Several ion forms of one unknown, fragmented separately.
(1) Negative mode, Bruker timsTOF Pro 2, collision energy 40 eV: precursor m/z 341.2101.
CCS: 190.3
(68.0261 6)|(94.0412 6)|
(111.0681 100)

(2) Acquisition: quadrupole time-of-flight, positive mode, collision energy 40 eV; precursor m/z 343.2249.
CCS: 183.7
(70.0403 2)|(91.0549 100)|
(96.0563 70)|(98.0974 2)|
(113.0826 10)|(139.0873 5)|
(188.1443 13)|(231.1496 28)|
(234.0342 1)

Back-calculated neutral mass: 342.2174 from 341.2101 as [M-H]-, 342.2176 from 343.2249 as [M+H]+.
Q: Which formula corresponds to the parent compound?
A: C18H26N6O
Q: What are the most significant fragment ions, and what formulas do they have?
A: from the [M+H]+ precursor, 231.1496 C14H19N2O+, 188.1443 C13H18N+, 113.0826 C4H9N4+, 96.0563 C4H6N3+, 91.0549 C7H7+
Q: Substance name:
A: 1-[(1-benzylpiperidin-4-yl)methyl]-3-[1-(1H-1,2,4-triazol-3-yl)ethyl]urea
Q: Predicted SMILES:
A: CC(NC(=O)NCC1CCN(Cc2ccccc2)CC1)c1nc[nH]n1
